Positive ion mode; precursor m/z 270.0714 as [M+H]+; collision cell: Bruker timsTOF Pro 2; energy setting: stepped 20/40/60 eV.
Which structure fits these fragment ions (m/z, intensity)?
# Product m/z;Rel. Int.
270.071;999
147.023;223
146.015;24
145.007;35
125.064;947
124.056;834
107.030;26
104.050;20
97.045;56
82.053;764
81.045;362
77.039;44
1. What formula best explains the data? C11H12FN3O2S
2. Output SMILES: c1cc(F)cc(C)c1NS(=O)(=O)c1cnn(C)c1
